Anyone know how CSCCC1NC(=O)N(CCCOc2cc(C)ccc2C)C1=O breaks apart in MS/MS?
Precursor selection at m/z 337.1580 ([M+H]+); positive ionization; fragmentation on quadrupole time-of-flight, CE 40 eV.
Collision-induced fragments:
short [0-5%] | 84.045 [C4H6NO+]; 96.045 [C5H6NO+]; 104.055 [C4H10NS+]; 127.089 [C6H11N2O+]; 189.084 [C8H15NO2S+]
medium [5-30%] | 82.029 [C4H4NO+]; 110.025 [C5H4NO2+]; 125.073; 130.033 [C5H8NOS+]; 139.051 [C6H7N2O2+]; 158.028 [C6H8NO2S+]
tall [30-100%] | 111.056 [C5H7N2O+]; 139.088 [C7H11N2O+]; 167.082 [C8H11N2O2+]; 187.091 [C8H15N2OS+]; 215.085
